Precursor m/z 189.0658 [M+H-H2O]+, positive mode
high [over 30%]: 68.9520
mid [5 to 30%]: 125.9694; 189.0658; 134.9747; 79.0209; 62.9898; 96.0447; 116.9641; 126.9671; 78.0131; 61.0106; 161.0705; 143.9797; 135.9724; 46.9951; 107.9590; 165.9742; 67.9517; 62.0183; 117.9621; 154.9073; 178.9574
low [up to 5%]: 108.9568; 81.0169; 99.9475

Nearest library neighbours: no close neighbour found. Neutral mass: 206.0691. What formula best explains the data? C10H10N2O3. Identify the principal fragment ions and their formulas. 161.0705 C9H9N2O+, 96.0447 C5H6NO+. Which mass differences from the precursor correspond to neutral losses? CO (carbon monoxide) to 161.0705. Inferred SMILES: CC1(C(=O)O)CC(=O)N=C2C=CC=CN21. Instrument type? Orbitrap ID-X, MSn scans merged into one pseudo-MS2. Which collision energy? stepped or merged NCE 20/30/40/60.
